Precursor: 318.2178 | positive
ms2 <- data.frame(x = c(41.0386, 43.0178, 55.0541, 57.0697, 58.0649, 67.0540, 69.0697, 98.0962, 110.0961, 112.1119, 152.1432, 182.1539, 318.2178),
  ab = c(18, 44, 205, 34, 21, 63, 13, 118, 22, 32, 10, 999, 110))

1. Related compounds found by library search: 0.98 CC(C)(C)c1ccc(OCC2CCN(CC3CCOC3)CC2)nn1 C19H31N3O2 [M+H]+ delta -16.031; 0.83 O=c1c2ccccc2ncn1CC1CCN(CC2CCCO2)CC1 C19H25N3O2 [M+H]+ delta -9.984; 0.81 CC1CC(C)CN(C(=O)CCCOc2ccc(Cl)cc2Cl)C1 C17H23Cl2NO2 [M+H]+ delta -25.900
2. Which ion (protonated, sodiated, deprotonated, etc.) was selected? [M+H]+
3. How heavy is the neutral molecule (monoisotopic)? 317.2103
4. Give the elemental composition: C18H27N3O2
5. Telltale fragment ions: 57.0697 = butyl cation
6. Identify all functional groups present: tertiary amine, piperidine, pyrimidine
7. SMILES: O(CC1CCN(CC2CCOC2)CC1)c1cc(C2CC2)ncn1
8. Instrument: Orbitrap ID-X, MSn scans merged into one pseudo-MS2
9. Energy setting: merged NCE 20/30/40/60
